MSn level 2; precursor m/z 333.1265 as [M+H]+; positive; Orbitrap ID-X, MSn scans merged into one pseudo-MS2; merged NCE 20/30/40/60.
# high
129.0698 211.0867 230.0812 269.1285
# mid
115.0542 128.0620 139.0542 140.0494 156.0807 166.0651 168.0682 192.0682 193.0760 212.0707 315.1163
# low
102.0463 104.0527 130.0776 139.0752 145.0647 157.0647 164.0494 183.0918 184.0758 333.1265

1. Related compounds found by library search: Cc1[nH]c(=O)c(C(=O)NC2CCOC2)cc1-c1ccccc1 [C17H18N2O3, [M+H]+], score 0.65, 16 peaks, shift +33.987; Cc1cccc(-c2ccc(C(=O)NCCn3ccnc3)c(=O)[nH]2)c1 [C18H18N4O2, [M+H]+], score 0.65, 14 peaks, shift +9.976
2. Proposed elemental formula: C17H20N2O3S
3. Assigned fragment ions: 315.1163 C17H19N2O2S+; 269.1285 C16H17N2O2+; 212.0707 C13H10NO2+; 211.0867 C13H11N2O+; 193.0760 C13H9N2+; 166.0651 C12H8N+; 156.0807 C11H10N+; 140.0494 C10H6N+
4. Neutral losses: H2O (water) to 315.1163
5. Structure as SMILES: Cc1[nH]c(=O)c(C(=O)NC(C)C[S+](C)[O-])cc1-c1ccccc1
